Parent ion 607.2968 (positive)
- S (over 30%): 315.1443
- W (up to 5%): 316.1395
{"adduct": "[2M+Na]+", "neutral_mass": "292.1535", "formula": "C14H20N4O3", "instrument": "Bruker timsTOF Pro 2", "collision_energy": "stepped 20/40/60 eV", "ccs": "235.3"}
